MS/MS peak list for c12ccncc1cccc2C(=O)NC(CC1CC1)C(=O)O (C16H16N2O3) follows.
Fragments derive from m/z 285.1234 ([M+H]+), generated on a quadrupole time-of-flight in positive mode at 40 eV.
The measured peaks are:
241.1342 6 C15H17N2O+
239.1181 53 C15H15N2O+
185.0714 5 C11H9N2O+
184.0643 6 C11H8N2O+
174.0554 8
173.0716 66 C10H9N2O+
158.0606 21 C10H8NO+
156.0454 15 C10H6NO+
143.0736 9
129.0577 100 C9H7N+
128.0501 5 C9H6N+
